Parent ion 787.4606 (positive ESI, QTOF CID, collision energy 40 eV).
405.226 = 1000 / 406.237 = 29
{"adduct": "[2M+Na]+", "formula": "C22H30N4O2", "fragments": "405.226 C22H30N4NaO2+"}
